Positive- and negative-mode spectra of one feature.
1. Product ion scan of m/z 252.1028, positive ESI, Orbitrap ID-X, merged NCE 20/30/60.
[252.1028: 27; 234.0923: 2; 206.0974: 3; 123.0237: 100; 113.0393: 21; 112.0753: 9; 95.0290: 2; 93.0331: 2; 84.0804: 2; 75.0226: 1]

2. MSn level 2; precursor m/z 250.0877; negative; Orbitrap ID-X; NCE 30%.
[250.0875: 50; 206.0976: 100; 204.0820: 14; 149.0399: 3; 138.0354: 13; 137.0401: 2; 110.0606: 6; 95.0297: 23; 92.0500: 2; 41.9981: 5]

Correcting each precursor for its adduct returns 251.0955 from 252.1028 as [M+H]+, 251.0950 from 250.0877 as [M-H]-.
Q: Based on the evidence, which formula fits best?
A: C13H14FNO3
Q: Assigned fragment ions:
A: from the [M+H]+ precursor, 123.0237 C7H4FO+, 112.0753 C6H10NO+
Q: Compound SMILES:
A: C1CN(C(=O)c2ccc(F)cc2)CCC1C(=O)O
